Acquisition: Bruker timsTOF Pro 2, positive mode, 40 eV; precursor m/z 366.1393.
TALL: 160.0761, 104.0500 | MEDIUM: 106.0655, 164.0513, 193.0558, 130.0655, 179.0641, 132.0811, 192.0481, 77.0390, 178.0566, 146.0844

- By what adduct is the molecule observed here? [M+H]+
- Based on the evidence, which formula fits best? C19H19N5OS
- Annotate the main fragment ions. 193.0558 C8H9N4S+, 192.0481 C10H10NOS+, 164.0513 C9H10NS+, 160.0761 C10H10NO+, 132.0811 C9H10N+, 130.0655 C9H8N+, 106.0655 C7H8N+, 104.0500 C7H6N+
- Write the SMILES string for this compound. Cc1cc(C)cc(-n2nnnc2SC2CCN(c3ccccc3)C2=O)c1
